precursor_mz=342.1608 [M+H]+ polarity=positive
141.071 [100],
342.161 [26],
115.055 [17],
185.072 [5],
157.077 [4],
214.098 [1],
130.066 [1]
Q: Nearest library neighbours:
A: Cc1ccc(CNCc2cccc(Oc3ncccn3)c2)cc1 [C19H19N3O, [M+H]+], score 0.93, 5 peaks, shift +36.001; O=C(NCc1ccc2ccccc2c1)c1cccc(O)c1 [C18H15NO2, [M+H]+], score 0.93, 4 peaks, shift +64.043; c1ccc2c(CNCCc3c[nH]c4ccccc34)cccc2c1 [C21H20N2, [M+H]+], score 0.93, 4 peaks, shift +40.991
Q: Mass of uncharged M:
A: 341.1528
Q: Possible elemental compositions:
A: C22H19N3O (+2.1 ppm), C15H29Cl2NO3 (+3.1 ppm), C19H23N3OS (-7.8 ppm), C16H24ClN3O3 (+8.5 ppm), C14H26ClF2N3S (+9.1 ppm); 44 CHNOPSFCl formulas within 10 ppm
Q: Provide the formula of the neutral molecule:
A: C22H19N3O
Q: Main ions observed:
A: 185.072 C11H9N2O+, 157.077 C10H9N2+, 141.071 C11H9+
Q: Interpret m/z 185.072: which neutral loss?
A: C11H11N
Q: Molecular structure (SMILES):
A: c1cnn(-c2ccc(CC(=O)NCc3ccc4ccccc4c3)cc2)c1
Q: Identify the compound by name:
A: N-[(naphthalen-2-yl)methyl]-2-[4-(1H-pyrazol-1-yl)phenyl]acetamide
Q: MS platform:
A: Bruker timsTOF Pro 2
Q: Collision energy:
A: stepped 20/40/60 eV
Q: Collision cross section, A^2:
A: 171.3
